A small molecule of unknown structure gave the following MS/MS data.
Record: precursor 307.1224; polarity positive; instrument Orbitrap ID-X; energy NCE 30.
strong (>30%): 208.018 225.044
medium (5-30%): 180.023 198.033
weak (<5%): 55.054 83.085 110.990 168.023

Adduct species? [M+H]+. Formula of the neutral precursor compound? C14H18N4O2S. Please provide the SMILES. c1coc(-c2nnc(SCC(N)=O)n2C2CCCCC2)c1. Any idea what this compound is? 2-{[4-cyclohexyl-5-(2-furyl)-4H-1,2,4-triazol-3-yl]sulfanyl}acetamide.
